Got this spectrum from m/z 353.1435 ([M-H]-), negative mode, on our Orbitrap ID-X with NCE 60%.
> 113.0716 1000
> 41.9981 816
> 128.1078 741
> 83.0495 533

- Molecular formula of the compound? C18H24ClFN2O2
- Unsaturation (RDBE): 7
- Compound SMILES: CN(CC1(O)CCCC1)C(=O)NC1CC(c2ccc(F)c(Cl)c2)C1
- Known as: 3-[3-(3-chloro-4-fluorophenyl)cyclobutyl]-1-[(1-hydroxycyclopentyl)methyl]-1-methylurea
